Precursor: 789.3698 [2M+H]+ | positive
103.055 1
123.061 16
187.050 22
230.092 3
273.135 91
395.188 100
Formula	C22H23FN4O2
Name	1-[1-(3-fluorophenyl)ethyl]-4-[3-(5-methyl-1,3,4-oxadiazol-2-yl)benzoyl]piperazine
Smiles	Cc1nnc(-c2cccc(C(=O)N3CCN(C(C)c4cccc(F)c4)CC3)c2)o1
Instrument	Bruker timsTOF Pro 2
Collision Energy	20/40/60 eV combined
Ccs	283.2
